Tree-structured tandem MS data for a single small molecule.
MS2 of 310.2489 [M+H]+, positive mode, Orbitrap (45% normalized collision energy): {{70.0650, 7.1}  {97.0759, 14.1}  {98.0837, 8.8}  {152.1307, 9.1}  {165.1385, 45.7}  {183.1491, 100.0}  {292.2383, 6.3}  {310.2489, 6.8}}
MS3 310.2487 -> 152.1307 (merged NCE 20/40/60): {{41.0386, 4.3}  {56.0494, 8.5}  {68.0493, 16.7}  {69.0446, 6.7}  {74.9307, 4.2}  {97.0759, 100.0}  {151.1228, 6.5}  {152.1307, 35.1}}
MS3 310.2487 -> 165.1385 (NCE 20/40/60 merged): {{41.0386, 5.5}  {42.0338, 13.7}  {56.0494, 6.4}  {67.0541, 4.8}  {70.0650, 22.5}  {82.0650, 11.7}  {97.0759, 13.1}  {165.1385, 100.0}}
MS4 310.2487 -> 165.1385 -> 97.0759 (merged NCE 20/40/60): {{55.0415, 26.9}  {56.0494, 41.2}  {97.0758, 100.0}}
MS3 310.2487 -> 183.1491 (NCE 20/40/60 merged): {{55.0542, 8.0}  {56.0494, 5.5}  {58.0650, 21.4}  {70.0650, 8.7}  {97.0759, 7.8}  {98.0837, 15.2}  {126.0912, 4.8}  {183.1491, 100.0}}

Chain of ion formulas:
C17H32N3O2+ -(C8H16NO2)-> C9H16N2+
C17H32N3O2+ -(C7H15NO2)-> C10H17N2+ -(C5H8)-> C5H9N2+
C17H32N3O2+ -(C7H13NO)-> C10H19N2O+
Formula	C17H31N3O2
Smiles	O=C(CN1CCN(CC(O)C2CC2)CC1)N1CCCCCC1
